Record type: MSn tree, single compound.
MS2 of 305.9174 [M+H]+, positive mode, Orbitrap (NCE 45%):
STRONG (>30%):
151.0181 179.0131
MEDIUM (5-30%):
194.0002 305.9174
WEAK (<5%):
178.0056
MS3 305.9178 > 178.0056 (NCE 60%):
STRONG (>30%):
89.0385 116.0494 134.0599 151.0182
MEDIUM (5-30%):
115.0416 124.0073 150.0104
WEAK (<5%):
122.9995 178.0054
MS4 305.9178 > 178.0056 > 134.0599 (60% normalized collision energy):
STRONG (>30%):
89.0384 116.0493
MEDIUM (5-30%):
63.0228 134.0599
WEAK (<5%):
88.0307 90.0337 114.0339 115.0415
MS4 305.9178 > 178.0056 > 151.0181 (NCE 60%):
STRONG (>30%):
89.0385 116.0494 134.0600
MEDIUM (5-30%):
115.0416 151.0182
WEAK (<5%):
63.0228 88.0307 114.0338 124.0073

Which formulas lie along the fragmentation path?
C9H6ClINO+ -(HI)-> C9H5ClNO+
Formula	C9H5ClINO
Class	Quinolines and derivatives / Haloquinolines
Smiles	Oc1c(I)cc(Cl)c2cccnc12
Name	clioquinol
